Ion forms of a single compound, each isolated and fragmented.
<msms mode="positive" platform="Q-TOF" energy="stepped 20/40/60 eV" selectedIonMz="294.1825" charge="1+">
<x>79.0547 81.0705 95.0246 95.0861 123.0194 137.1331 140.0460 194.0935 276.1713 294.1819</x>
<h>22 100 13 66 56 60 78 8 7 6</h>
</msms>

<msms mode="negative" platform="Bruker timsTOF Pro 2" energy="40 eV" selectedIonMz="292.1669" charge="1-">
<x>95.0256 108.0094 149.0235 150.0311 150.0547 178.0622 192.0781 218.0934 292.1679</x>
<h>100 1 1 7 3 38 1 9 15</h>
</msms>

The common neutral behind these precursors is 293.1752 from 294.1825 as [M+H]+, 293.1742 from 292.1669 as [M-H]-.
{"formula": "C15H23N3O3", "fragments": "from the [M+H]+ precursor, 140.0460 C5H6N3O2+; 137.1331 C10H17+; 123.0194 C5H3N2O2+; 95.0861 C7H11+; 81.0705 C6H9+", "smiles": "CC(C)C(NC(=O)c1ccc(=O)[nH]n1)C1(CO)CCCC1"}
